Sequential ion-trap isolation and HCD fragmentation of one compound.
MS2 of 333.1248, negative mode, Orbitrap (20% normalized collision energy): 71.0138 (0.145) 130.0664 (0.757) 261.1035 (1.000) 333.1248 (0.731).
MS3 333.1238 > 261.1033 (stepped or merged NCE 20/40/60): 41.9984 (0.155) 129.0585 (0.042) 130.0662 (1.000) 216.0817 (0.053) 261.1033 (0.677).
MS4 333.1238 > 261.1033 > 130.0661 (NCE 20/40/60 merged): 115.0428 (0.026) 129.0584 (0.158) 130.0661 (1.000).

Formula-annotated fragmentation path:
C20H17N2O3- -(C3H4O2)-> C17H13N2O- -(C8H5NO)-> C9H8N-
{"adduct": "[M-H]-", "formula": "C20H18N2O3", "smiles": "Cc1[nH]c2ccccc2c1C1c2ccccc2C(=O)N1CCC(=O)O"}
